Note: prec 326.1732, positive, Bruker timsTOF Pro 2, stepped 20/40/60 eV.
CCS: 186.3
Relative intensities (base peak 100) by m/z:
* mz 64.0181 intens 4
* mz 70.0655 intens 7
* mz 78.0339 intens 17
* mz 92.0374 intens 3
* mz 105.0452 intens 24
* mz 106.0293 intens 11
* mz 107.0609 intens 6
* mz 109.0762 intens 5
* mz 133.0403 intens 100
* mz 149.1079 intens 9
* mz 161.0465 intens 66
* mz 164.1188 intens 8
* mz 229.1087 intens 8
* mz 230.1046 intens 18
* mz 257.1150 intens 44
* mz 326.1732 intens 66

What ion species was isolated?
[M+H]+
What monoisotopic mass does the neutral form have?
325.1651
Formulas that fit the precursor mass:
C16H19N7O (+2.5 ppm), C14H24N5O2P (-2.6 ppm), C21H21F2N (+5.3 ppm), C13H29ClN3O2P (-8.2 ppm); 33 CHNOPSFCl formulas within 10 ppm
Empirical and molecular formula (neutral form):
C16H19N7O
Which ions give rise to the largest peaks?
230.1046 C11H12N5O+, 161.0465 C7H5N4O+, 133.0403 C7H5N2O+, 105.0452 C6H5N2+, 78.0339 C5H4N+
Which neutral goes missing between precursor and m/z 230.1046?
C5H8N2
rdbe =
11
Substructures:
amide; pyridine; pyrrolidine; pyrazole
What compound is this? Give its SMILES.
Cc1n[nH]c(C)c1C1CCCN1C(=O)c1cnc2c(c1)nnn2C
